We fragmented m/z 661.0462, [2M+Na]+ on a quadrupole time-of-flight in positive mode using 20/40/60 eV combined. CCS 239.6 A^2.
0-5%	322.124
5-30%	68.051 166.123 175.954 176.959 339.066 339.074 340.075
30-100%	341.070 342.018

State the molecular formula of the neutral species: C12H14ClNO5S. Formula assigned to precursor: C24H28Cl2N2NaO10S2+. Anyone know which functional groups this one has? carboxylic acid, sulfonamide, benzene ring, morpholine, aryl chloride. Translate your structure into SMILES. Cc1ccc(Cl)cc1S(=O)(=O)N1CCOCC1C(=O)O.
